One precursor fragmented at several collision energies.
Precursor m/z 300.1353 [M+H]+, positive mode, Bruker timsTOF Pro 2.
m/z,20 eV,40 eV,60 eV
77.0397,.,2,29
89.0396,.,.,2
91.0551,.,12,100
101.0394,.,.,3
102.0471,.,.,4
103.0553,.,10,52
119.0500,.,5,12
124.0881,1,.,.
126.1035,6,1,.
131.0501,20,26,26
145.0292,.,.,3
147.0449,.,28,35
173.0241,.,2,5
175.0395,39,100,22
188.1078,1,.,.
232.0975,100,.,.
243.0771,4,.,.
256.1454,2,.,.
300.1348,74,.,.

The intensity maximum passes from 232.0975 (C13H14NO3+) at low energy to 91.0551 (C7H7+) at high energy.
- Anyone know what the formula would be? C16H17N3O3
- Suggested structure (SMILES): CN(CCn1cccn1)Cc1c(C(=O)O)oc2ccccc12
- Name: 3-({methyl[2-(1H-pyrazol-1-yl)ethyl]amino}methyl)-1-benzofuran-2-carboxylic acid
